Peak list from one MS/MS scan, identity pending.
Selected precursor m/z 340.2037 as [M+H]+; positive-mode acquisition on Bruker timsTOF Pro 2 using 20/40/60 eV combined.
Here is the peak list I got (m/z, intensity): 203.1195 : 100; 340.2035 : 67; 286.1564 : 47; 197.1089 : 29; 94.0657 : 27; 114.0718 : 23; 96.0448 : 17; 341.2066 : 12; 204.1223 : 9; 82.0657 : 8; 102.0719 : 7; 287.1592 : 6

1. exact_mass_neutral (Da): 339.1958
2. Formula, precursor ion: C17H27FN3O3+
3. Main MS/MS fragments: 286.1564 C13H21FN3O3+, 203.1195 C9H16FN2O2+, 197.1089 C10H14FN2O+, 114.0718 C6H9FN+, 94.0657 C6H8N+
4. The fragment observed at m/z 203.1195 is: C9H16FN2O2+
5. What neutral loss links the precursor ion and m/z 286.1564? C4H6
6. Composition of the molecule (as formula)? C17H26FN3O3
7. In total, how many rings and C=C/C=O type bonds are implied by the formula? 6
8. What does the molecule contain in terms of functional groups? amide; tertiary amine; pyrrolidine
9. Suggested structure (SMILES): Cc1cc(CN2CC(F)CC2CNC(=O)C(C)OCC2CC2)on1
